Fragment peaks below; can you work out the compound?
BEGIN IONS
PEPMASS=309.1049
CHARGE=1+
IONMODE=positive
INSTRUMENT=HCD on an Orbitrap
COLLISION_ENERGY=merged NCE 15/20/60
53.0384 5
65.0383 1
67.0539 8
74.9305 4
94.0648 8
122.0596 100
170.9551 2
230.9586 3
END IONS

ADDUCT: [M+H]+
FORMULA: C15H14F2N2O3
SMILES: c1c(C)[nH]c(C)c1C(=O)NC(C(=O)O)c1cc(F)ccc1F
